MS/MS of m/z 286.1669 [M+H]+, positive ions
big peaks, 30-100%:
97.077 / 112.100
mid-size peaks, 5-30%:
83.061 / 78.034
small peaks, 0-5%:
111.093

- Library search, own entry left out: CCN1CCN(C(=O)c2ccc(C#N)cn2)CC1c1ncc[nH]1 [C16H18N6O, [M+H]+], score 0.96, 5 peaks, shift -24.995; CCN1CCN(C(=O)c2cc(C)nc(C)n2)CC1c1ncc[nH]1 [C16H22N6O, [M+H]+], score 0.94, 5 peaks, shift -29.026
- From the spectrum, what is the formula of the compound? C15H19N5O
- Annotate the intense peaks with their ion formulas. 112.100 C6H12N2+; 97.077 C5H9N2+; 83.061 C4H7N2+
- Structure, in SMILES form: CCN1CCN(C(=O)c2ccccn2)CC1c1ncc[nH]1
- Instrument: Bruker timsTOF Pro 2
- Collision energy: 60 eV
- CCS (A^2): 163.0
